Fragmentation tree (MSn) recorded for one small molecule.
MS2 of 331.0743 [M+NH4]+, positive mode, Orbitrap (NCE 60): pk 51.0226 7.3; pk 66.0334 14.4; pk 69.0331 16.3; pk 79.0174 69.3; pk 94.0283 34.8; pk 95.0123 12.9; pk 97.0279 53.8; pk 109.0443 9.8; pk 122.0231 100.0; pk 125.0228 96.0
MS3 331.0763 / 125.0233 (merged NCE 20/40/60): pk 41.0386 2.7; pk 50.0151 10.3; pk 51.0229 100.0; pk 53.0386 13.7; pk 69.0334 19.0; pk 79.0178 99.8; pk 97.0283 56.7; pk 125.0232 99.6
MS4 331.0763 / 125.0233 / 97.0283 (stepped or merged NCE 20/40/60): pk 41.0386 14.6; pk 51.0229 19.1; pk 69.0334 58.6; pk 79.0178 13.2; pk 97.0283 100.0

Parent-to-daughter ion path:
C13H16FN2O5S+, minus C7H11FN2O2S gives C6H5O3+, minus CO gives C5H5O2+
What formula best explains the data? C13H12FNO5S. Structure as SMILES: c1(S(=O)(=O)NCc2ccc(C(=O)O)o2)ccc(F)cc1C.
